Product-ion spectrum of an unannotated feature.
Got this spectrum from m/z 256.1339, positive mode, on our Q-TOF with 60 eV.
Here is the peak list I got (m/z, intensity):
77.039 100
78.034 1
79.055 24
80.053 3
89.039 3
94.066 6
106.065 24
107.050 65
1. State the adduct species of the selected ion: [M+H]+
2. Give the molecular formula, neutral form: C16H17NO2
3. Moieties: amide; benzene ring
4. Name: N-[3-(phenoxymethyl)phenyl]propanamide
5. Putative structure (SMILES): c1ccccc1OCc1cccc(NC(=O)CC)c1
